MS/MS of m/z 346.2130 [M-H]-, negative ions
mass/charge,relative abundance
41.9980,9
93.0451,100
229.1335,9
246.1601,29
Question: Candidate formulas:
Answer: C14H30ClN7O (+0.7 ppm), C19H29N3O3 (-1.8 ppm), C14H29F4N3O2 (+2.0 ppm), C12H26FN9O2 (+2.7 ppm), C12H29N9OS (-3.7 ppm); 9 CHNOPSFCl formulas within 5 ppm
Question: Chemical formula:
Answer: C19H29N3O3
Question: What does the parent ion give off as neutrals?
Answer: C5H8O2 (a Boc group, as isobutene + CO2) to 246.1601
Question: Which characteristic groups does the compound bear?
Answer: amide; carbamate; pyridine
Question: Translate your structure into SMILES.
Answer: CC(NC(=O)OC(C)(C)C)C1CCC(C(=O)Nc2ccncc2)CC1
Question: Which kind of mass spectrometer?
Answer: Orbitrap ID-X
Question: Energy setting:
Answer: NCE 60
